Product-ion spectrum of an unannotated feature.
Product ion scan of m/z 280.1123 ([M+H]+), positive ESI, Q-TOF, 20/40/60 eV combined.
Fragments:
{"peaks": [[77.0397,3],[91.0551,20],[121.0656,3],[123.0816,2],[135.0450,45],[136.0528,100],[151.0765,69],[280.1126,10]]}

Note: [M+H]+ assumed; M = 280.1123 - 1.0073 = 279.1050 Da.
formula_candidates=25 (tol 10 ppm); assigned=C13H17N3O2S; error=+3.1 ppm; rdbe=7
The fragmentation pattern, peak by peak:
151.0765 C9H11O2+, loss of C4H7N3S
135.0450 C8H7O2+, loss of C5H11N3S
91.0551 C7H7+, loss of C6H11N3O2S; benzyl/tropylium
Cleavage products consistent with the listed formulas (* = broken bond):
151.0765 *Cc1cccc(OC)c1OC
135.0450 *c1cccc(OC)c1OC
This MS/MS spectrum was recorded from CCc1nnc(NCc2cccc(OC)c2OC)s1, which has the formula C13H17N3O2S.
